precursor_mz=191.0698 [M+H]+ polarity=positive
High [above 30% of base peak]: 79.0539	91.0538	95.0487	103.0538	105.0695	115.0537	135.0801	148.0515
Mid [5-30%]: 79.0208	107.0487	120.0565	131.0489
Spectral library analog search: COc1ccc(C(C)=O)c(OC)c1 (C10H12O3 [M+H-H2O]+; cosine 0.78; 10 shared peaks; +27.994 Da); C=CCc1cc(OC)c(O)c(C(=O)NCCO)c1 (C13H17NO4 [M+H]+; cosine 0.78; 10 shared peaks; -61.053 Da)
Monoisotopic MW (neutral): 190.0630
Anyone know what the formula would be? C11H10O3
Compound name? 6-Methoxy-4-methylcoumarin
SMILES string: COc1ccc2oc(=O)cc(C)c2c1
Instrument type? Orbitrap ID-X
Energy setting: 60% (normalized)
